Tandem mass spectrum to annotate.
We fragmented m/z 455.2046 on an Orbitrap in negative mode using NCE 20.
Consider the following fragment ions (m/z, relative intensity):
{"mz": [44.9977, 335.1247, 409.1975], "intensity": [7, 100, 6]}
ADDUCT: [M+HCOO]-
NEUTRAL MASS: 410.2066
PRECURSOR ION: C22H27N6O5-
NEUTRAL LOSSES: CH2O2 (formic acid from the adduct) to 409.1975
FORMULA: C21H26N6O3
SMILES: O=C(N)c1ccc(-c2cnc3ccc(NCCN(C)C(=O)OC(C)(C)C)nn23)cc1
